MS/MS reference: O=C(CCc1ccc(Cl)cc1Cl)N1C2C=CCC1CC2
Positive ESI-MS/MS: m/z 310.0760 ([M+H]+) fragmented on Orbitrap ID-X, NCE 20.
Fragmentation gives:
Peak m/z	Height
93.0697	124
110.0963	98
218.0134	92
310.0756	1000
